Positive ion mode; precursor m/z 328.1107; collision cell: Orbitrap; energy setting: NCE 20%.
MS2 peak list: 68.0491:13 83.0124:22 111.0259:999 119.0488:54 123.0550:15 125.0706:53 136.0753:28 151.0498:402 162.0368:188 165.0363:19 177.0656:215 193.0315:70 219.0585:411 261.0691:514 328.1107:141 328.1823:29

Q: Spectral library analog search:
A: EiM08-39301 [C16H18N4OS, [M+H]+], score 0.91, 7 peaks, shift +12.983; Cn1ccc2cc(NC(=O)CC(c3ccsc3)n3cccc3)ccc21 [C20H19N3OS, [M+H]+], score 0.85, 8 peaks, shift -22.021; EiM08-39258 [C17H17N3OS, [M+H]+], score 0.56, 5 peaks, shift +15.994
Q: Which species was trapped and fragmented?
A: [M+H]+
Q: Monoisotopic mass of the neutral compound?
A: 327.1041
Q: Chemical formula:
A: C17H17N3O2S
Q: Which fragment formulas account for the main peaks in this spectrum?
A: 261.0691 C13H13N2O2S+, 219.0585 C11H11N2OS+, 177.0656 C9H9N2O2+, 162.0368 C9H8NS+, 151.0498 C7H7N2O2+, 125.0706 C6H9N2O+, 111.0259 C6H7S+
Q: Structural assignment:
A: COc1ccc(NC(=O)CC(c2ccsc2)n2cccc2)cn1
